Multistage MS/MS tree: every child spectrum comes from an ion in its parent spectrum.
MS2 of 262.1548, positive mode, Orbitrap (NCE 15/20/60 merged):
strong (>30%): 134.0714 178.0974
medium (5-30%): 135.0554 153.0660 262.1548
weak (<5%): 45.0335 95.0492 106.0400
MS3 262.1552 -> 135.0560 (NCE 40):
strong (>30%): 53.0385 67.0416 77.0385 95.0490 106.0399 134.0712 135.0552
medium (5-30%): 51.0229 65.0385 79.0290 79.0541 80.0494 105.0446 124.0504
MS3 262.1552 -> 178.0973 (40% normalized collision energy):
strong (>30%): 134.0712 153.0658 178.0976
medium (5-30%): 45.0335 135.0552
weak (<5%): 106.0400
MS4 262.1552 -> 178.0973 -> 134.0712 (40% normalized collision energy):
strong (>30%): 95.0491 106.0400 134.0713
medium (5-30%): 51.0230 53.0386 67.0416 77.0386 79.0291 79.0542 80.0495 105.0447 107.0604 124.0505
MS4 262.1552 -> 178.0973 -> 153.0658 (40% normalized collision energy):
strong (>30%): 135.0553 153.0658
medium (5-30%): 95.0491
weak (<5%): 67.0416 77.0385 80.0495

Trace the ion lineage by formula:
C14H20N3O2+ -(C7H13NO)-> C7H7N2O+
C14H20N3O2+ -(C5H8O)-> C9H12N3O+ -(C2H4O)-> C7H8N3+
- Which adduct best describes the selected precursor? [M+H]+
- Based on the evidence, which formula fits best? C14H19N3O2
- Resolved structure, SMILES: O=C(c1n[nH]c2c1CCC2)N1CCOCC1C1CC1
